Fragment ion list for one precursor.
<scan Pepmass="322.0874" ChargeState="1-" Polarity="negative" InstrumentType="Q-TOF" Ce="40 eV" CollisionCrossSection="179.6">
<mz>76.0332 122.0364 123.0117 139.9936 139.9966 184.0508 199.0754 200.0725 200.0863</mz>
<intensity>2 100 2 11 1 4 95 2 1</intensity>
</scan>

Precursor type [M-H]-; M(neutral) = 322.0874 + 1.0073 = 323.0947 Da.
How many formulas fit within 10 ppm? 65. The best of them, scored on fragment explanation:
C13H15FN5O2P -0.2 ppm, 99%
C14H17N3O4S +2.2 ppm, 99%
C10H21F3NO3PS +4.6 ppm, 100%
C12H14FN7OS -5.5 ppm, 100%
Tie-break: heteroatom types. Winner C14H17N3O4S (+2.2 ppm, RDBE 8); runner-up C12H14FN7OS needs more element kinds.
Candidate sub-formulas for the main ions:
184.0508 C10H6N3O-, loss of C4H10O3S
122.0364 C5H4N3O-, loss of C9H12O3S
The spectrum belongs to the C14H17N3O4S compound c1(S(=O)(=O)CCOC)ccc(C(=O)Nc2cc(C)n[nH]2)cc1.
